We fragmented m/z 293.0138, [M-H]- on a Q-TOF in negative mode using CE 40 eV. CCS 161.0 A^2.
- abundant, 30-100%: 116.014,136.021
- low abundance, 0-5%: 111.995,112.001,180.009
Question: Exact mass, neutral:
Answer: 294.0207
Question: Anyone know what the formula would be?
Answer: C13H8ClFN2O3
Question: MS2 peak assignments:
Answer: 136.021 C7H3FNO-; 116.014 C7H2NO-; 111.995 C5H3ClN-
Question: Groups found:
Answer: carboxylic acid, amide, benzene ring, pyridine, aryl fluoride, aryl chloride
Question: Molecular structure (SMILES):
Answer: O=C(O)c1cc(NC(=O)c2ccncc2Cl)ccc1F
